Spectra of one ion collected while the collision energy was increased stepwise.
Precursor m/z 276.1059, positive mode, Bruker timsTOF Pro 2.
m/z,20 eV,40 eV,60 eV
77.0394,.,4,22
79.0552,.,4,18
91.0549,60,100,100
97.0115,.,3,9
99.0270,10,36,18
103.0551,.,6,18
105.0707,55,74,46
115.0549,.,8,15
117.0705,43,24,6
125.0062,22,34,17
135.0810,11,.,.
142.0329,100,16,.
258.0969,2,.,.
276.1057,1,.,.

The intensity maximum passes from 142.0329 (C6H8NOS+) at low energy to 91.0549 (C7H7+) at high energy.
{"adduct": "[M+H]+", "fragments": "142.0329 C6H8NOS+; 135.0810 C9H11O+; 125.0062 C6H5OS+; 117.0705 C9H9+; 115.0549 C9H7+; 105.0707 C8H9+; 103.0551 C8H7+; 99.0270 C5H7S+", "formula": "C15H17NO2S", "smiles": "Cc1cscc1C(=O)NC(CCO)c1ccccc1"}
